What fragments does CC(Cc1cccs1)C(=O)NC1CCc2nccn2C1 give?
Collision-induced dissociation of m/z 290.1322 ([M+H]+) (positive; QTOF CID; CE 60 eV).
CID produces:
strong (>30%): 97.0109 [C5H5S+] 121.0766 [C7H9N2+] 119.0607 [C7H7N2+] 82.0527 [C4H6N2+] 95.0607 [C5H7N2+]
medium (5-30%): 81.0450 [C4H5N2+] 106.0529 [C6H6N2+] 136.0871 [C7H10N3+]
